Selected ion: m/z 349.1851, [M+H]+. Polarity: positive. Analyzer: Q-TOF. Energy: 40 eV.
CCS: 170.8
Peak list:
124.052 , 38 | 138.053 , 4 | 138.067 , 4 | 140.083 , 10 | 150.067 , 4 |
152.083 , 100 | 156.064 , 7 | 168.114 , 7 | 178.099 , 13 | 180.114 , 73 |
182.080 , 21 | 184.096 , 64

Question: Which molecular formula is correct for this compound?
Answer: C15H23F3N4O2
Question: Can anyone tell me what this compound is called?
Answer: 3-[4-(4-ethoxypyrimidin-2-yl)-1,4-diazepan-1-yl]-1,1,1-trifluoro-2-methylpropan-2-ol
Question: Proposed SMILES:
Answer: CCOc1ccnc(N2CCCN(CC(C)(O)C(F)(F)F)CC2)n1
